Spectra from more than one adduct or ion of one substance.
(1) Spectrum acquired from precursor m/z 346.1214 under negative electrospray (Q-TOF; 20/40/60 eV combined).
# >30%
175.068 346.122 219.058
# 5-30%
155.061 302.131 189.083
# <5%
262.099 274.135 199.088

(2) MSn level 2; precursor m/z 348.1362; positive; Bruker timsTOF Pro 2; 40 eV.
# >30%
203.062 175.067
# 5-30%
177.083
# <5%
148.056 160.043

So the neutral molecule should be 347.1287 from 346.1214 as [M-H]-, 347.1289 from 348.1362 as [M+H]+.
1. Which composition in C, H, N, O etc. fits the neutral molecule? C17H18FN3O4
2. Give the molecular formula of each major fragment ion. from the [M+H]+ precursor, 203.062 C11H8FN2O+, 177.083 C10H10FN2+, 175.067 C10H8FN2+
3. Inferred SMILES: Cc1nc2cc(F)cc(C(=O)N3CCOC(CC(=O)O)C3)c2nc1C
